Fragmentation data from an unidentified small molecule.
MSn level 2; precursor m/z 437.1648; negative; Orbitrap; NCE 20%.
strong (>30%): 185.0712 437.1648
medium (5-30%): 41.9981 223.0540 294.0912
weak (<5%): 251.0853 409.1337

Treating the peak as [M-H]- leaves a neutral of 437.1648 + 1.0073 = 438.1721 Da.
formula_candidates=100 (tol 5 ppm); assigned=C23H26N4O3S; error=-1.1 ppm; rdbe=13
Which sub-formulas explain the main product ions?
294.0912 C13H16N3O3S-, loss of C10H9N
223.0540 C10H11N2O2S-, loss of C13H14N2O
41.9981 CNO-, loss of C22H25N3O2S; cyanate
Annotated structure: 5-(DIMETHYLSULFAMOYL)-1-ETHYL-N-[2-(1H-INDOL-3-YL)ETHYL]-1H-INDOLE-2-CARBOXAMIDE (C23H26N4O3S), CCn1c(C(=O)NCCc2c[nH]c3ccccc23)cc2cc(S(=O)(=O)N(C)C)ccc21
